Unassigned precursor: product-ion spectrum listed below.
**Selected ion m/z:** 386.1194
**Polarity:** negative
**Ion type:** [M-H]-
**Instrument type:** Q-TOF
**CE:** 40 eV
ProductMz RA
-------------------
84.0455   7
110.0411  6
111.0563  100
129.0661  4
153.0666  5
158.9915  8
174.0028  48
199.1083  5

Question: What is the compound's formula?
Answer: C16H22FN3O5S
Question: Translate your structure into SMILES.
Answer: CCOC(=O)N1CCN(C(=O)CCNS(=O)(=O)c2ccc(F)cc2)CC1
